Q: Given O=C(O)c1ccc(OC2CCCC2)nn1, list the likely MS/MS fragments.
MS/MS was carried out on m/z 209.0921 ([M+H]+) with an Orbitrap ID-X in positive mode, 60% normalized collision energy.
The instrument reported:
S (30-100%) at m/z 53.0022, 67.0290 [C3H3N2+], 95.0240 [C4H3N2O+], 113.0346 [C4H5N2O2+], 141.0297 [C5H5N2O3+].
M (5-30%) at m/z 40.0182, 68.0130, 69.0083, 69.0698 [C5H9+], 123.0191 [C5H3N2O2+].
W (0-5%) at m/z 43.0178 [C2H3O+], 80.0131 [C4H2NO+], 85.0396.
